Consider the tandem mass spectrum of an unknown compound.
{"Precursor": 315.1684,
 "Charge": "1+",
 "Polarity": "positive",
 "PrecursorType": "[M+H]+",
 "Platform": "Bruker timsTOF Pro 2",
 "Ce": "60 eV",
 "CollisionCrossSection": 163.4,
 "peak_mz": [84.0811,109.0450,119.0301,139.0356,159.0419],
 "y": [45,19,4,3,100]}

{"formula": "C16H21F3N2O", "smiles": "CC(Cc1cccc(C(F)(F)F)c1)C(=O)N1CCCC(N)C1"}
